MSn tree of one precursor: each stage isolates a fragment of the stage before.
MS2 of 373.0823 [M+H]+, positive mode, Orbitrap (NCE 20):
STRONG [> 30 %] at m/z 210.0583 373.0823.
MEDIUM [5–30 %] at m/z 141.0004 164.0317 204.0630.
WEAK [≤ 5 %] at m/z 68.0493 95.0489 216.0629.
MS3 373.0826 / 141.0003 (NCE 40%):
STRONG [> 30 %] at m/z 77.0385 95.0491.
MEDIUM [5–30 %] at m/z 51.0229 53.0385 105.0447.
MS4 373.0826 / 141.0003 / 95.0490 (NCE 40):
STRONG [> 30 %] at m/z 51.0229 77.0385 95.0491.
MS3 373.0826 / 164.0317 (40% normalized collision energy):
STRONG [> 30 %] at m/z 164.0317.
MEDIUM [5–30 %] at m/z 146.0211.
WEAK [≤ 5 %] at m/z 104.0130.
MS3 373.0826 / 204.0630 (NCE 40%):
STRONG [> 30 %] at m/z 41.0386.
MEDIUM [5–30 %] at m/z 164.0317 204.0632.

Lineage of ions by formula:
C16H16F3N2O3S+, minus C10H11F3N2O gives C6H5O2S+
C16H16F3N2O3S+, minus C10H11NO2S gives C6H5F3NO+
C16H16F3N2O3S+, minus C7H7NO2S gives C9H9F3NO+
1. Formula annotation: C16H15F3N2O3S
2. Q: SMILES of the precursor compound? c1cc(C(F)(F)F)cc(OC2CCN(S(=O)(=O)c3ccccc3)C2)n1
